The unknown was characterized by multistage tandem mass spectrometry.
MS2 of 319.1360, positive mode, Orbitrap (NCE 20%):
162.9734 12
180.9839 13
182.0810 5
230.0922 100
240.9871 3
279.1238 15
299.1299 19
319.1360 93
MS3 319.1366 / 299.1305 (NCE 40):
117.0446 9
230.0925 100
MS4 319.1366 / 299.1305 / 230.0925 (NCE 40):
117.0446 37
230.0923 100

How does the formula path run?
C16H17F2N4O+, minus FH gives C16H16FN4O+
adduct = [M+H]+
formula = C16H16F2N4O
smiles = O=C(NC1(C(F)F)CC1)c1nc(C2CC2)n(-c2ccccc2)n1
